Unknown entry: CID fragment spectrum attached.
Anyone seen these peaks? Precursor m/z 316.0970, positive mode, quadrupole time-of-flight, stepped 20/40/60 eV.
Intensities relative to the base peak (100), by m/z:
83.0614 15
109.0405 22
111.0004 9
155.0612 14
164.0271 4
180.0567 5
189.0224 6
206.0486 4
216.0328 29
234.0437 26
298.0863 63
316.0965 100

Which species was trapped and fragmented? [M+H]+
Top-ranked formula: C15H14ClN5O
Assigned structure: Cc1cn(-c2ccc(Cl)cc2)nc1NC(=O)c1ccnn1C
What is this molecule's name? N-[1-(4-chlorophenyl)-4-methyl-1H-pyrazol-3-yl]-1-methyl-1H-pyrazole-5-carboxamide
